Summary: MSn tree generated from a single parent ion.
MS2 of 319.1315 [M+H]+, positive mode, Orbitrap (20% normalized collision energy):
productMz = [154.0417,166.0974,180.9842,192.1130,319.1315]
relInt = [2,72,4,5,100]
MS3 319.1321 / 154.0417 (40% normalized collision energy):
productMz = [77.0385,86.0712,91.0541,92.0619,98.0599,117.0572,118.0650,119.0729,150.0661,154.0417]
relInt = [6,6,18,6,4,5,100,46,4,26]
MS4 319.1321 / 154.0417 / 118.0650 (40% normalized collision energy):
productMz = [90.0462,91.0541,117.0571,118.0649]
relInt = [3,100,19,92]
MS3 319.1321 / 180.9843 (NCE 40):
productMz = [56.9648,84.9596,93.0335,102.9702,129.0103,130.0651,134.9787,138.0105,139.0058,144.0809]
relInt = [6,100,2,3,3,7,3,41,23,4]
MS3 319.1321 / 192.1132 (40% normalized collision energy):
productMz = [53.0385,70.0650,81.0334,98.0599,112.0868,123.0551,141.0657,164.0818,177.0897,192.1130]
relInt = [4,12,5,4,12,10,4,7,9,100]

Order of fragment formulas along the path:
C16H20ClN4O+, minus C8H11N3O gives C8H9ClN+, minus ClH gives C8H8N+
C16H20ClN4O+, minus C6H6ClN gives C10H14N3O+
FORMULA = C16H19ClN4O
SMILES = CCc1cc(=O)nc(N2CCN(c3ccccc3Cl)CC2)[nH]1
